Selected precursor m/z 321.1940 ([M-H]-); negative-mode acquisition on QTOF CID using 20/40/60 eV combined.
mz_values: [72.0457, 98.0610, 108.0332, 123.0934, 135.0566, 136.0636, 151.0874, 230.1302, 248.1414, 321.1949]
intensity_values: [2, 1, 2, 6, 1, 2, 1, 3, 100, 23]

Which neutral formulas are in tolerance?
C16H26N4O3 (+2.4 ppm), C14H23FN8 (-5.3 ppm), C16H26F4N2 (-6.0 ppm), C16H29ClF2N2 (+7.9 ppm); 16 CHNOPSFCl formulas within 10 ppm
Which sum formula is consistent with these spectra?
C16H26N4O3
Identify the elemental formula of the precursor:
C16H25N4O3-
Label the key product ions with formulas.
248.1414 C13H18N3O2-; 230.1302 C13H16N3O-; 123.0934 C7H11N2-
Compound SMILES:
CNC(=O)CC1(O)CCCN(C(=O)c2c[nH]nc2C(C)(C)C)C1
